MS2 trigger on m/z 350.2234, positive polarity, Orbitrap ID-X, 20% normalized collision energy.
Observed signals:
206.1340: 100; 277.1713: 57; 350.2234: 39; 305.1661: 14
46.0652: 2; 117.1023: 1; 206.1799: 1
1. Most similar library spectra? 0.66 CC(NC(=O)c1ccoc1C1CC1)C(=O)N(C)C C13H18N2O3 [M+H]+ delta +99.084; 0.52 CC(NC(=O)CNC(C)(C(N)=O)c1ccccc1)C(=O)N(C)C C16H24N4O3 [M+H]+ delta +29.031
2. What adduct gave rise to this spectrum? [M+H]+
3. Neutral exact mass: 349.2166
4. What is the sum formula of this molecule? C19H28FN3O2
5. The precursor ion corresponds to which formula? C19H29FN3O2+
6. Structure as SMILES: CC(NC(=O)CN1CCC(Cc2cccc(F)c2)CC1)C(=O)N(C)C
